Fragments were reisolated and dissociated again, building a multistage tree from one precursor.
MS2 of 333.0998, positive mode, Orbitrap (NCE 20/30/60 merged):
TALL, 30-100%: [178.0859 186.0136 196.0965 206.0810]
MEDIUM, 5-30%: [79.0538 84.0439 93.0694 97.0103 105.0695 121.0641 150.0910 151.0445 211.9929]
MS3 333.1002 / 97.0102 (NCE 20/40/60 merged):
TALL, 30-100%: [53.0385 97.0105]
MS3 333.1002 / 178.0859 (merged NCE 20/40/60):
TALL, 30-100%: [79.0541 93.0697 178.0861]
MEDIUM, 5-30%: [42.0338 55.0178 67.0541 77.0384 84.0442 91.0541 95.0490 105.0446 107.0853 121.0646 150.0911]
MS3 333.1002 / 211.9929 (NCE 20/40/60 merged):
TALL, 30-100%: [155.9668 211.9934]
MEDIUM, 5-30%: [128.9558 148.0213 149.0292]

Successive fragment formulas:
C17H18ClN2O3+, minus C7H6ClNO gives C10H12NO2+
Which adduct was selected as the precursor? [M+H]+
Molecular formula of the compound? C17H17ClN2O3
Enter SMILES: c1cc(Cl)cc(NC(=O)CN2C(=O)C3C4CCC(C4)C3C2=O)c1
State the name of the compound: N-(3-chlorophenyl)-2-(1,3-dioxooctahydro-2H-4,7-methanoisoindol-2-yl)acetamide
